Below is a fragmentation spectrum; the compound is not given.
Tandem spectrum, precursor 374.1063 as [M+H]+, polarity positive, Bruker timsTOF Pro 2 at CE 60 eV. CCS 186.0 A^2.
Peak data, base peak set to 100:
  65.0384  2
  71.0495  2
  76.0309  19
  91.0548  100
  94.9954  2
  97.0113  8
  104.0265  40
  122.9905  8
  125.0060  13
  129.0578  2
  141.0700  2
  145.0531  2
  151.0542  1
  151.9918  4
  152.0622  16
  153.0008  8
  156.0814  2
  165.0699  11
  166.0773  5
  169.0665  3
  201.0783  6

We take [M+H]+, so the intact neutral weighs 374.1063 - 1.0073 = 373.0990 Da.
Taking C19H19NO5S from the 116 candidates at 10 ppm (+1.7 ppm error, RDBE 11).
Annotated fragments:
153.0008 C7H5O2S+, loss of C12H15NO3
151.9918 C7H4O2S+, loss of C12H16NO3
125.0060 C6H5OS+, loss of C13H15NO4
122.9905 C6H3OS+, loss of C13H17NO4
104.0265 C7H4O+, loss of C12H16NO4S
97.0113 C5H5S+, loss of C14H15NO5
91.0548 C7H7+, loss of C12H13NO5S; benzyl/tropylium
76.0309 C6H4+, loss of C13H16NO5S
Matched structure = (1s,3s)-3-(3-phenylmethanesulfonylbenzamido)cyclobutane-1-carboxylic acid, C19H19NO5S, O=C(NC1CC(C(=O)O)C1)c1cccc(S(=O)(=O)Cc2ccccc2)c1
